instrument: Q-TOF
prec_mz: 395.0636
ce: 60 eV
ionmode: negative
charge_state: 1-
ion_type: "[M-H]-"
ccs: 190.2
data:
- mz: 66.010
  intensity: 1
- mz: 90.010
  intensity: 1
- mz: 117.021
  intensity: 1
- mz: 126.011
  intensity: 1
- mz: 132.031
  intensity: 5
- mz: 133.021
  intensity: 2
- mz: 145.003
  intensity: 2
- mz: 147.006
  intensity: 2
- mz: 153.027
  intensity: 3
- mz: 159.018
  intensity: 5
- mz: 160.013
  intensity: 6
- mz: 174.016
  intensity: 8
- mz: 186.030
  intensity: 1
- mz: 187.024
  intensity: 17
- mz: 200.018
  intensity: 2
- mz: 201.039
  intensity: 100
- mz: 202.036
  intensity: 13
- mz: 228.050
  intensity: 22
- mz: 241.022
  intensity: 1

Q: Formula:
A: C16H12ClF3N6O
Q: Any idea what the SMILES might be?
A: O=C1C(Nc2cc(C(F)(F)F)nc3ncnn23)CCN1c1ccc(Cl)cc1
